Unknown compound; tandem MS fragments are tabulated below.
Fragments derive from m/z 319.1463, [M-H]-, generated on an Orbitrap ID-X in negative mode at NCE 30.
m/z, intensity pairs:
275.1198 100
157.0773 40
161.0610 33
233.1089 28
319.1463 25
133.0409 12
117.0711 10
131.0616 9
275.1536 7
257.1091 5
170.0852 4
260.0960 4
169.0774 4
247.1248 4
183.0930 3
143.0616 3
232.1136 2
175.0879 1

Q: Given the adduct [M-H]-, what is the neutral mass? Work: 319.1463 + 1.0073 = 320.1536 Da.
Only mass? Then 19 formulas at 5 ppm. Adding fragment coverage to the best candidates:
C17H21FN2O3 -0.1 ppm, 81%
C11H22FN6O2P +3.1 ppm, 81%
C20H20N2O2 +3.4 ppm, 97%
C10H18F2N8O2 +4.7 ppm, 81%
C20H20N2O2 accounts for the largest share of fragment intensity and is selected (+3.4 ppm, RDBE 12).
How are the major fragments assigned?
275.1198 C18H15N2O-, loss of C2H4O
260.0960 C17H12N2O-, loss of C3H7O
257.1091 C18H13N2-, loss of C2H6O2
233.1089 C16H13N2-, loss of C4H6O2
170.0852 C11H10N2-, loss of C9H9O2
169.0774 C11H9N2-, loss of C9H10O2
157.0773 C10H9N2-, loss of C10H10O2
133.0409 C7H5N2O-, loss of C13H14O
131.0616 C8H7N2-, loss of C12H12O2
Putative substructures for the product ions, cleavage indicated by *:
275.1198 *CC1=C(C(*)=O)C(c2ccc(C)cc2)Nc2ccccc2N1
260.0960 *C(=O)C1=C(*)Nc2ccccc2NC1c1ccc(C)cc1
233.1089 *C1=C(*)C(c2ccc(C)cc2)Nc2ccccc2N1
ID: Cc1ccc(C2Nc3ccccc3NC3=C2C(=O)OC(C)C3)cc1  FORMULA: C20H20N2O2
